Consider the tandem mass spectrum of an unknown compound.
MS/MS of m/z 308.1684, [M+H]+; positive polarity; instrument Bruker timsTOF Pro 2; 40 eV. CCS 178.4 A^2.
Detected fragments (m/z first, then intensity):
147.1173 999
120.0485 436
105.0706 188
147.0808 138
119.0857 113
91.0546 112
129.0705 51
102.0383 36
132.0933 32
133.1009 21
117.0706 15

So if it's [M+H]+, the molecule itself is 308.1684 - 1.0073 = 307.1611 Da.
formula_candidates=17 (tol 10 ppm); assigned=C17H25NO2S; error=+1.7 ppm; rdbe=6
My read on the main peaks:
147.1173 C11H15+, loss of C6H11NO2S
147.0808 C10H11O+, loss of C7H15NOS
129.0705 C10H9+, loss of C7H17NO2S
120.0485 C4H10NOS+, loss of C13H16O
119.0857 C9H11+, loss of C8H15NO2S
105.0706 C8H9+, loss of C9H17NO2S
91.0546 C7H7+, loss of C10H19NO2S; benzyl/tropylium
The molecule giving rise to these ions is CC(C)c1ccc(C(C)CC(=O)N2CCS(=O)CC2)cc1 (C17H25NO2S).
